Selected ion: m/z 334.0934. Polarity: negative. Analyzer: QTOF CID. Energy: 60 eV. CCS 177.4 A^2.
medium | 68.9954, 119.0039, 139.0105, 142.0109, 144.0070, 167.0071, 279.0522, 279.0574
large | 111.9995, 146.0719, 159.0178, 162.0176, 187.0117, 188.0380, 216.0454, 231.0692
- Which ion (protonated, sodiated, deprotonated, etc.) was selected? [M-H]-
- Neutral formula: C15H12F3N5O
- Structure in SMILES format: Cc1nn(C)c2ncc(C(=O)Nc3cc(C(F)(F)F)ccn3)cc12
- Name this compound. 1,3-dimethyl-N-[4-(trifluoromethyl)pyridin-2-yl]-1H-pyrazolo[3,4-b]pyridine-5-carboxamide
